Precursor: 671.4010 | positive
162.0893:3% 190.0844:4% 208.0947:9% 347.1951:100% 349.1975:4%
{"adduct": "[2M+Na]+", "formula": "C17H28N2O4", "smiles": "C1CCCCCC(=O)N1CC(=O)N1CCCCC1CCC(=O)O", "instrument": "Bruker timsTOF Pro 2", "collision_energy": "60 eV", "ccs": "251.5"}
